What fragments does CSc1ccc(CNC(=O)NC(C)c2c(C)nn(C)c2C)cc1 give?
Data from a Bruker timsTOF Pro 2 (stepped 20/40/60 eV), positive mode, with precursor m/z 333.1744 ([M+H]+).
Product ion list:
111.092 (37), 122.084 (3), 137.043 (6), 137.108 (100), 180.114 (10), 333.175 (36)
CCS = 172.4
